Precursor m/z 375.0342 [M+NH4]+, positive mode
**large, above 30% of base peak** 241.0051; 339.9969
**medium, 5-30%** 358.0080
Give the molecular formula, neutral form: C12H14Cl2FNO4S. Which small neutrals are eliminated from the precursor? H3N (ammonia from the adduct) to 358.0080. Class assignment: Benzenoids > Benzene and substituted derivatives > Benzenesulfonyl compounds. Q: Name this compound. Florfenicol. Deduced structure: CS(=O)(=O)c1ccc(C(O)C(CF)NC(=O)C(Cl)Cl)cc1. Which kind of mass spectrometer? Orbitrap ID-X. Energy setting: NCE 15.
